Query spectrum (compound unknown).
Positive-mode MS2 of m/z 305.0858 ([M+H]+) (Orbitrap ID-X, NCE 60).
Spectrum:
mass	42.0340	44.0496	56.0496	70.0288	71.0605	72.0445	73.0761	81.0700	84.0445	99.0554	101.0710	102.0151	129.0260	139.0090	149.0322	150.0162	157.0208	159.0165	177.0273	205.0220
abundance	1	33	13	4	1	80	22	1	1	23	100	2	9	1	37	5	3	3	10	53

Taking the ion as [M+H]+, the neutral mass is 305.0858 - 1.0073 = 304.0785 Da.
How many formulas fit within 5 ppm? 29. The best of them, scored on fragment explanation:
C11H11F3N4O3 +0.7 ppm, 100%
C12H15F2N2O3P -1.0 ppm, 99%
C9H16N6O2S2 +3.0 ppm, 100%
C6H12ClF3N8O +3.5 ppm, 94%
Both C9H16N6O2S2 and C11H11F3N4O3 rationalize the MS/MS pattern to the same extent, and the correct formula is C11H11F3N4O3 (+0.7 ppm, RDBE 7).
Going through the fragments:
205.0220 C7H4F3N2O2+, loss of C4H8N2O
149.0322 C5H4F3N2+, loss of C6H8N2O3
101.0710 C4H9N2O+, loss of C7H3F3N2O2
72.0445 C3H6NO+, loss of C8H6F3N3O2
44.0496 C2H6N+, loss of C9H6F3N3O3
Fragments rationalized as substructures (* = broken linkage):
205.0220 *C(=O)Nc1cc(C(F)(F)F)c[nH]c1=O
101.0710 *N1CCNC(=O)C1
Verdict: O=C1CN(C(=O)Nc2cc(C(F)(F)F)c[nH]c2=O)CCN1 (formula C11H11F3N4O3).
